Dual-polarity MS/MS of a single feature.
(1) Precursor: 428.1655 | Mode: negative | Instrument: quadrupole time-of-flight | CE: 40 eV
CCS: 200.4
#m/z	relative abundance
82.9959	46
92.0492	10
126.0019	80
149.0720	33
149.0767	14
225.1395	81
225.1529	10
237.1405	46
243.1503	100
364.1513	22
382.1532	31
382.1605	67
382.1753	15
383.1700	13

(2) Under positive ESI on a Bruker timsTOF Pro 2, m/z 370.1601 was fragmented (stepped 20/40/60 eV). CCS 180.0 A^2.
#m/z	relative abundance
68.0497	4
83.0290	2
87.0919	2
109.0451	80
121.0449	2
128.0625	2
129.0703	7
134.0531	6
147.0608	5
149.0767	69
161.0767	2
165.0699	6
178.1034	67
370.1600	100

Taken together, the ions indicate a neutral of 369.1516 from 428.1655 as [M+CH3COO]-, 369.1528 from 370.1601 as [M+H]+.
Give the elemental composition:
C17H24FN3O3S
Assigned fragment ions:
from the [M+CH3COO]- precursor, 243.1503 C15H19N2O-, 237.1405 C13H18FN2O-, 225.1395 C15H17N2-, 149.0767 C10H10F-, 149.0720 C8H9N2O-
Structure, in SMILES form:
CS(=O)(=O)N1CCN(C(=O)CN2CCCC2c2ccc(F)cc2)CC1
